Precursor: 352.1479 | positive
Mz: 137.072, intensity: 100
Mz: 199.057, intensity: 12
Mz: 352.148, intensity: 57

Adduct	[M+H]+
Neutral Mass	351.1394
Formula	C17H19F2N3O3
Fragments	199.057 C10H9F2O2+
Smiles	Cc1cc(C(=O)NCc2cc3n(n2)CCCO3)cc(C)c1OC(F)F
Instrument	Bruker timsTOF Pro 2
Collision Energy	20 eV
